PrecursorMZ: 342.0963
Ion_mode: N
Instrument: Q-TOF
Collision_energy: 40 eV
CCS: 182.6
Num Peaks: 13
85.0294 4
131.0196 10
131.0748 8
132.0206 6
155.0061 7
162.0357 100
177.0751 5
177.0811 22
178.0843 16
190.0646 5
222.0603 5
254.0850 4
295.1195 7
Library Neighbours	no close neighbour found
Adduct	[M-H]-
Formula	C16H19F2NO3S
Fragments	162.0357 C9H5FNO-
Smiles	O=S1(=O)CCC(NC(=O)C2(c3ccc(F)cc3F)CCC2)C1C
